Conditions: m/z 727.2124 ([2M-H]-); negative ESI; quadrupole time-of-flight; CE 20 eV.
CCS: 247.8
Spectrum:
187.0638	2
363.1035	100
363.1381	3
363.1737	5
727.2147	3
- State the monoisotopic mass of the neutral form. 364.1093
- Formula: C17H20N2O5S
- Output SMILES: C(C(=O)O)C1CCCN(S(=O)(=O)c2ccc(OC)c3cccnc23)C1
